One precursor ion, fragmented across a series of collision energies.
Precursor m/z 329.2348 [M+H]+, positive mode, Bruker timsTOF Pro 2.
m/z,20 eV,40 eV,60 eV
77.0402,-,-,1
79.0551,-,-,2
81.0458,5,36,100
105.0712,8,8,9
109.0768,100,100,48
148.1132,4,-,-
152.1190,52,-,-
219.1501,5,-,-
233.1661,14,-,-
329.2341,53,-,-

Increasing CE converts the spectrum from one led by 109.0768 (C6H9N2+) to one led by 81.0458 (C4H5N2+).
fragments	233.1661 C14H21N2O+, 152.1190 C8H14N3+, 109.0768 C6H9N2+, 81.0458 C4H5N2+
formula	C19H28N4O
smiles	CCN(Cc1cccc(C)c1)C(=O)CN(C)Cc1ccnn1CC
